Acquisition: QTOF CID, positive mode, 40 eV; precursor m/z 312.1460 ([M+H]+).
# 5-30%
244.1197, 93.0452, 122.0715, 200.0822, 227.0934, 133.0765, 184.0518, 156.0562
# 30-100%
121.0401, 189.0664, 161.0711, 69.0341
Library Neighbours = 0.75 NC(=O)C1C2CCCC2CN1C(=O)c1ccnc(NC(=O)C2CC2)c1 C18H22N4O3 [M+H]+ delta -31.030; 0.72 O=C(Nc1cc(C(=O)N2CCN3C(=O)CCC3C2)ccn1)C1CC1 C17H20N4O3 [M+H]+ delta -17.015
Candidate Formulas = C11H20F3N5S (-1.4 ppm), C16H17N5O2 (+1.6 ppm), C9H22FN7S2 (+8.1 ppm); 27 CHNOPSFCl formulas within 10 ppm
Formula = C16H17N5O2
Precursor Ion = C16H18N5O2+
Smiles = CN(Cc1ncccn1)C(=O)c1ccnc(NC(=O)C2CC2)c1
